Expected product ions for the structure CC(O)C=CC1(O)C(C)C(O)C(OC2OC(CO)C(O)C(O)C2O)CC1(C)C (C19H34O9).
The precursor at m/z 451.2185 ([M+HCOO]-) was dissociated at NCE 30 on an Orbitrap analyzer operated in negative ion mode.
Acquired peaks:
Abundant (above 30% of base peak): 44.998	101.024	161.045
Less abundant (5-30%): 59.014	71.014	73.029	85.029	89.024	113.024	159.030	243.159	405.210
